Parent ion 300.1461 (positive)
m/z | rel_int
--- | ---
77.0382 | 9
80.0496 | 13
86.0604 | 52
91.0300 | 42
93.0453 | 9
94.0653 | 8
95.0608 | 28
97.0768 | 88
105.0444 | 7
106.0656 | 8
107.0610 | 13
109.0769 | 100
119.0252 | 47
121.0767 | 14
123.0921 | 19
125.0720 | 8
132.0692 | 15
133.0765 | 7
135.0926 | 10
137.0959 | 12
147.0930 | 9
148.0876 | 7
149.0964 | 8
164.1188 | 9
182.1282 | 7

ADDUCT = [M+H]+
CANDIDATE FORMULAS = C9H23Cl2N7 (-1.3 ppm), C12H18FN5O3 (-1.8 ppm), C15H17N5O2 (+2.0 ppm), C14H21NO6 (+6.5 ppm); 25 CHNOPSFCl formulas within 10 ppm
FORMULA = C15H17N5O2
SMILES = Cc1c(C2OCCC2NC(=O)c2cc(C#N)c[nH]2)cnn1C
INSTRUMENT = Bruker timsTOF Pro 2
COLLISION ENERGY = 60 eV
CCS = 180.0
